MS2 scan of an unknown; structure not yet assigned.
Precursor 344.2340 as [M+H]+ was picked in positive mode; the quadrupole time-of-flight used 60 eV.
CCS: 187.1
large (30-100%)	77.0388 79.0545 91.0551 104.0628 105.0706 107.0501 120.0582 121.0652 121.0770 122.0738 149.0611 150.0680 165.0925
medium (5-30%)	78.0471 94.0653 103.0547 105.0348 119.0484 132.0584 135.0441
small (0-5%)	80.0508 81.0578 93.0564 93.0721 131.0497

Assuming [M+H]+, what neutral mass results? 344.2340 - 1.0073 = 343.2267 Da.
Within 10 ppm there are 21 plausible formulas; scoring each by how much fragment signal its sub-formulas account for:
C17H30FN3O3 -1.2 ppm, 85%
C20H29N3O2 +2.2 ppm, 99%
C18H34NO3P -2.6 ppm, 75%
C13H26FN9O +6.7 ppm, 81%
C17H33N3O2S -7.6 ppm, 72%
The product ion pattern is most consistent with C20H29N3O2 (mass error +2.2 ppm, RDBE 8).
Proposed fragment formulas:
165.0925 C10H13O2+, loss of C10H17N3
149.0611 C9H9O2+, loss of C11H21N3
121.0770 C7H9N2+, loss of C13H21NO2
121.0652 C8H9O+, loss of C12H21N3O; methoxybenzyl
107.0501 C7H7O+, loss of C13H23N3O; hydroxybenzyl
105.0706 C8H9+, loss of C12H21N3O2
91.0551 C7H7+, loss of C13H23N3O2; benzyl/tropylium
Suggested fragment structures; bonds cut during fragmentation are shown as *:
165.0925 *Cc1ccc(OC)c(OC)c1C
149.0611 *c1ccc(OC)c(OC)c1C
So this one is N-[(3,4-dimethoxy-2-methylphenyl)methyl]-1-(propan-2-yl)-4,5,6,7-tetrahydro-1H-indazol-7-amine, C20H29N3O2, with SMILES C1CCC(NCc2ccc(OC)c(OC)c2C)c2c1cnn2C(C)C.
